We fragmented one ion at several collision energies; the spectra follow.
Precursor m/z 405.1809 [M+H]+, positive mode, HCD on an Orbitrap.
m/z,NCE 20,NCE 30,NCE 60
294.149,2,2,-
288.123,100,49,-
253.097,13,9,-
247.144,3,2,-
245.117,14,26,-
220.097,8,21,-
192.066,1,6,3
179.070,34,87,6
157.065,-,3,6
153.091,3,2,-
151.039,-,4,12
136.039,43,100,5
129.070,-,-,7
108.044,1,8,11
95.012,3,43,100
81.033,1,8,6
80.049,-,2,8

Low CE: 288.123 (C16H18NO4+) most intense. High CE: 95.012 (C5H3O2+) most intense.
Identify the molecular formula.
C24H24N2O4
SMILES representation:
CCOc1ccc(C(CNC(=O)c2ccco2)c2c[nH]c3ccccc23)cc1OC
